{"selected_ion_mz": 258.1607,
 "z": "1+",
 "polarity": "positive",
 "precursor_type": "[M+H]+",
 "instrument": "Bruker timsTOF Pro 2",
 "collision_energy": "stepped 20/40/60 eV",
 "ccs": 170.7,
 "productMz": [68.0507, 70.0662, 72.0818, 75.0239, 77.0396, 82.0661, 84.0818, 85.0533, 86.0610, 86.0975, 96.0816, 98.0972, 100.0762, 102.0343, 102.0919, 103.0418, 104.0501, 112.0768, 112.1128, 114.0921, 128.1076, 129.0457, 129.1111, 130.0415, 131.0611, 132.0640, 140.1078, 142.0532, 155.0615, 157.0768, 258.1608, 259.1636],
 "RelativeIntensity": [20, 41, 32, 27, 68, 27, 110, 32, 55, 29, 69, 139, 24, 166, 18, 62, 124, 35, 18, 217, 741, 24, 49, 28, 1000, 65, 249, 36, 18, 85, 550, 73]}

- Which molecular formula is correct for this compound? C15H19N3O
- Substructure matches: tertiary amine; aniline nitrogen; nitrile; benzene ring; morpholine
- Which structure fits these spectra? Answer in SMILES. N#Cc1ccc(NCC2CN(C3CC3)CCO2)cc1
